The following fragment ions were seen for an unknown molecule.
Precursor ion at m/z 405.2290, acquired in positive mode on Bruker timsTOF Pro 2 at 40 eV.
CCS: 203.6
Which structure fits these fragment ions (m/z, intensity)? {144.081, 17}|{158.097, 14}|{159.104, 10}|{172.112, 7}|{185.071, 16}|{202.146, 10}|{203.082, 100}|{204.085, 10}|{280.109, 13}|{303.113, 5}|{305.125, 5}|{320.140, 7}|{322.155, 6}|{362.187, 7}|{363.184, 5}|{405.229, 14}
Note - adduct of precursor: [M+H]+. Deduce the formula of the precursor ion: C24H29N4O2+. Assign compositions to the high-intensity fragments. 203.082 C11H11N2O2+, 185.071 C11H9N2O+, 144.081 C10H10N+. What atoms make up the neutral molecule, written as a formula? C24H28N4O2. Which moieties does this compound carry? amide; tertiary amine; benzene ring; pyridine; piperidine. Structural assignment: Cc1ccc2c(c1)C1CN(C)CCC1N2C(=O)c1cc(C)nc2onc(C(C)C)c12.
